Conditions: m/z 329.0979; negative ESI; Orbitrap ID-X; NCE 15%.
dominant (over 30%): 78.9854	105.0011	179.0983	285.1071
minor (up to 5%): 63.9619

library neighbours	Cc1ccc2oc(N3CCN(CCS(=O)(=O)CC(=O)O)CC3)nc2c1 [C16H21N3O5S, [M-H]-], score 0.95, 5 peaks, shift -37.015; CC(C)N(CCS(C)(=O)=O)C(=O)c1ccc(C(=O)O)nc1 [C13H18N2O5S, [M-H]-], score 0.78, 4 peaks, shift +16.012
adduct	[M-H]-
neutral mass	330.1050
formula	C14H19FN2O4S
fragments	285.1071 C13H18FN2O2S-; 179.0983 C10H12FN2-; 78.9854 CH3O2S-
smiles	O=S(=O)(CCN1CCN(c2ccc(F)cc2)CC1)CC(=O)O
